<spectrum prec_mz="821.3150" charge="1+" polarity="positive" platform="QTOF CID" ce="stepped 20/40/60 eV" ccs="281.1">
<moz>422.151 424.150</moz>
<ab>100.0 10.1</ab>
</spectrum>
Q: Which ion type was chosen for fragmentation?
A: [2M+Na]+
Q: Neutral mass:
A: 399.1617
Q: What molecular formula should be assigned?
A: C21H25N3O3S
